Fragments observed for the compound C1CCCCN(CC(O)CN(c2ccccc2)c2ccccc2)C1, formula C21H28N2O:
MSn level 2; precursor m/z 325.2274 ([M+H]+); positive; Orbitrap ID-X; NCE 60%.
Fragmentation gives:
55.0540 (4, C4H7+), 58.0648 (33, C3H8N+), 95.0490 (4, C6H7O+), 104.0491 (20, C7H6N+), 105.0696 (10, C8H9+), 112.1118 (100, C7H14N+), 156.1382 (25, C9H18NO+), 182.0965 (53, C13H12N+), 193.0886 (3, C14H11N+), 208.1125 (3, C15H14N+)
